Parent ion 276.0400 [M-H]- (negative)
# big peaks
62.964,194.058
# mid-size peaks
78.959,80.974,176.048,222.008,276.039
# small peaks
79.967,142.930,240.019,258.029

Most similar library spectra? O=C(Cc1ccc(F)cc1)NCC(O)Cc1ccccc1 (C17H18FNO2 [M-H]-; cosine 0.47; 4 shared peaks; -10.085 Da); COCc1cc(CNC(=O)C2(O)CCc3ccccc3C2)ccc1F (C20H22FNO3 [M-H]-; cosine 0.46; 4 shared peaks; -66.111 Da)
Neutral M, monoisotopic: 277.0480
MolecularFormula: C6H17NO7P2
Name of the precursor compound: Neridronic acid
Which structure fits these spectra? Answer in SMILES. NCCCCCC(O)(P(=O)(O)O)P(=O)(O)O
Which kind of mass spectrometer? Orbitrap ID-X, MSn scans merged into one pseudo-MS2
Energy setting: merged NCE 20/30/40/60
